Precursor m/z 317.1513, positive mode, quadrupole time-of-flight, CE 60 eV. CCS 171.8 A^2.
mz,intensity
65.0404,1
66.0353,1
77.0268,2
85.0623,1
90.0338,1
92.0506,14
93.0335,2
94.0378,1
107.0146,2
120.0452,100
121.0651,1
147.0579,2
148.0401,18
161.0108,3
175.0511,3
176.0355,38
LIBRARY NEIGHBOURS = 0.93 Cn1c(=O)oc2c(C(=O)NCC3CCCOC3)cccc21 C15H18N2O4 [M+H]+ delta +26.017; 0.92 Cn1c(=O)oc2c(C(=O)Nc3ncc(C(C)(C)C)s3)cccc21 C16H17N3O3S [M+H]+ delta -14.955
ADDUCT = [M+H]+
CANDIDATE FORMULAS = C9H22ClFN6O3 (+4.5 ppm), C17H20N2O4 (+5.4 ppm), C12H21ClN6O2 (+8.1 ppm); 44 CHNOPSFCl formulas within 10 ppm
FORMULA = C17H20N2O4
FRAGMENTS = 176.0355 C9H6NO3+; 175.0511 C9H7N2O2+; 148.0401 C8H6NO2+; 120.0452 C7H6NO+; 92.0506 C6H6N+
SMILES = C(=O)(c1cccc2c1oc(=O)n2C)N1CCOCC1CC1CC1
